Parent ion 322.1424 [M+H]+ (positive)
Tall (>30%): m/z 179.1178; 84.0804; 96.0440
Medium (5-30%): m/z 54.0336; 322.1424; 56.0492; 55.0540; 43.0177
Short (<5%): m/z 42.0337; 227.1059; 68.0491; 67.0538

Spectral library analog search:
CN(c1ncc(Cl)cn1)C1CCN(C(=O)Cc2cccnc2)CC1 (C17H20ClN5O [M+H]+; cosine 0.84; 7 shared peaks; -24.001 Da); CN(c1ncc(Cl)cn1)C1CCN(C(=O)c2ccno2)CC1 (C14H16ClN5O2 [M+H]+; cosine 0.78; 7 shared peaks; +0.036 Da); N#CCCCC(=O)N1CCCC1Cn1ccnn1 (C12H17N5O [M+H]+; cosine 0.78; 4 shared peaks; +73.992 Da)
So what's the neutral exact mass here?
321.1356
Give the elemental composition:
C15H20ClN5O
Report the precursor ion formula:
C15H21ClN5O+
Which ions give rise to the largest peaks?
179.1178 C10H15N2O+; 96.0440 C5H6NO+; 84.0804 C5H10N+; 56.0492 C3H6N+; 55.0540 C4H7+; 54.0336 C3H4N+
MS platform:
Orbitrap ID-X
Energy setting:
stepped or merged NCE 20/30/60
